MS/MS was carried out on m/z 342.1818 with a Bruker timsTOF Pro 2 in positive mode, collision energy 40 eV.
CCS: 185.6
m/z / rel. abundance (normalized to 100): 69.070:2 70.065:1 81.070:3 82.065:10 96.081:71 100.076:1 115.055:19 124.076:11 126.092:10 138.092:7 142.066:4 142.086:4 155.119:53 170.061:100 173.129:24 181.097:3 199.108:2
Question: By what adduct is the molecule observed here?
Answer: [M+H]+
Question: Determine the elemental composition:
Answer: C19H23N3O3
Question: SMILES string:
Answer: CNC(=O)CC1(O)CCCN(C(=O)c2ccc(-c3ccccc3)[nH]2)C1
Question: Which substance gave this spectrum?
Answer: 2-[3-hydroxy-1-(5-phenyl-1H-pyrrole-2-carbonyl)piperidin-3-yl]-N-methylacetamide
